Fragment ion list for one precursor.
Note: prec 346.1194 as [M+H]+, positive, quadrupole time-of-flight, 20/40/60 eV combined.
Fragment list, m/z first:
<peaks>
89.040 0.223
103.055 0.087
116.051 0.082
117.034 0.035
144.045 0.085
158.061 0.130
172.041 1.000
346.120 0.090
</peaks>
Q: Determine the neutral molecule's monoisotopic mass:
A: 345.1113
Q: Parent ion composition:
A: C20H16N3O3+
Q: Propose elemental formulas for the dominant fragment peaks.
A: 172.041 C10H6NO2+, 158.061 C10H8NO+, 89.040 C7H5+
Q: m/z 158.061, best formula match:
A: C10H8NO+
Q: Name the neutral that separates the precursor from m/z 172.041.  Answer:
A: C10H10N2O
Q: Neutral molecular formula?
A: C20H15N3O3
Q: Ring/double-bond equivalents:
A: 15
Q: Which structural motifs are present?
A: amide; benzene ring
Q: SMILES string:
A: O=C(NCc1ncc(-c2ccccc2)o1)c1ccc(-c2cnco2)cc1
